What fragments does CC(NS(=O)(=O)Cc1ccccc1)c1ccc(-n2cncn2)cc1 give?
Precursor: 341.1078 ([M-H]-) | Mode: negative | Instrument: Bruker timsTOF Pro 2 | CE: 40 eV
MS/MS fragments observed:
           ProductMz    RelativeIntensity
              63.964                  999
              64.971                  196
              77.965                   82
             144.056                   69
             235.030                   65
CCS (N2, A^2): 181.4
